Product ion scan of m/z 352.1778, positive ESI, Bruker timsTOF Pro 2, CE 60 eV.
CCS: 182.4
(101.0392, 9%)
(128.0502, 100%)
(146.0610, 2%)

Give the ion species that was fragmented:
[M+H]+
If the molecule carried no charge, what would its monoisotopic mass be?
351.1695
Predicted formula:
C19H21N5O2
Fragment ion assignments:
128.0502 C9H6N+
Structure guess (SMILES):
CCn1c(C2CCN(C(=O)c3ccc4ccccc4n3)CC2)n[nH]c1=O
